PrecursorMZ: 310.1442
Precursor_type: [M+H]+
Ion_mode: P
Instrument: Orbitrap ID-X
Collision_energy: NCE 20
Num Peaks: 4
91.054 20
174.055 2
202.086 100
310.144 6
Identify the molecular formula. C19H19NO3
Rings/DBs: 11
What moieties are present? benzene ring, pyridine
Assigned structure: c1(CCCOCc2ccccc2)c(O)[nH]c2ccccc2c1=O
